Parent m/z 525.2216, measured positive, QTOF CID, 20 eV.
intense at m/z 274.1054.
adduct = [2M+Na]+
neutral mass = 251.1158
formula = C13H17NO4
precursor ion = C26H34N2NaO8+
rdbe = 6
